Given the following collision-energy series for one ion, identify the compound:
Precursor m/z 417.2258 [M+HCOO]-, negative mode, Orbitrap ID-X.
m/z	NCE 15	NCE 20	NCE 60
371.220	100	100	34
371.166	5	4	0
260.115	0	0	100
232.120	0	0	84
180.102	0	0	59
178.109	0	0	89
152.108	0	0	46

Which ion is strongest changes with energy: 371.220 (C19H27N6O2-) at the low end, 260.115 (C12H14N5O2-) at the high end.
FRAGMENTS	371.220 C19H27N6O2-, 260.115 C12H14N5O2-, 232.120 C11H14N5O-, 180.102 C10H14NO2-, 152.108 C9H14NO-
FORMULA	C19H28N6O2
SMILES	N(C(=O)C1CC(=O)N(C2CCCCC2)C1)c1cnc(N2CCNCC2)nc1
